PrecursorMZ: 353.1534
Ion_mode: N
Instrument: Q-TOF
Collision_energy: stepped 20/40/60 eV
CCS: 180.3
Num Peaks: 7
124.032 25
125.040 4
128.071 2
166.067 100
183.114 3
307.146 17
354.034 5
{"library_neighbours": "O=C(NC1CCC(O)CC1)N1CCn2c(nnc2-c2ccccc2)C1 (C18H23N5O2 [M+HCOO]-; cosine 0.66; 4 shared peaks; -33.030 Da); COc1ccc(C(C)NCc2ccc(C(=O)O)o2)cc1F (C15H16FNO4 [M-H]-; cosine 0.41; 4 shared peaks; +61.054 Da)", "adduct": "[M+HCOO]-", "candidate_formulas": "C14H26FO4P (-0.2 ppm), C11H25ClN6S (+0.7 ppm), C14H18F2N6 (-2.9 ppm), C16H21FN2O3 (+5.1 ppm), C11H22ClFN6O (+7.9 ppm); 27 CHNOPSFCl formulas within 10 ppm", "formula": "C16H21FN2O3", "precursor_ion": "C17H22FN2O5-", "smiles": "CC1(C)COCC1NC(=O)N1CCOc2cc(F)ccc2C1"}
